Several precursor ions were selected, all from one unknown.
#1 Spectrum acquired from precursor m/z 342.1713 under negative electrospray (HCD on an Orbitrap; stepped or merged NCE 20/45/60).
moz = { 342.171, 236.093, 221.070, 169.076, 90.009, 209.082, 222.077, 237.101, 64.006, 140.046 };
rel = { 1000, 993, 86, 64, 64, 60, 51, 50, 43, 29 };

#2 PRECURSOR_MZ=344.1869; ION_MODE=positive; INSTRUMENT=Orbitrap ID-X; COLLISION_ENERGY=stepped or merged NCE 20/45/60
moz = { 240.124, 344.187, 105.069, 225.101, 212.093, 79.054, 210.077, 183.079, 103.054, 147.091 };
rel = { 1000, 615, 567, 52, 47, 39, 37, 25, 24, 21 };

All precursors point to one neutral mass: 343.1786 from 342.1713 as [M-H]-; 343.1796 from 344.1869 as [M+H]+.
Formula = C21H21N5
Fragments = from the [M+H]+ precursor, 240.124 C13H14N5+; 225.101 C12H11N5+; 212.093 C11H10N5+; 105.069 C8H9+; 79.054 C6H7+
Smiles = CCc1ccc(Nc2ncnc3c2cnn3Cc2ccc(C)cc2)cc1
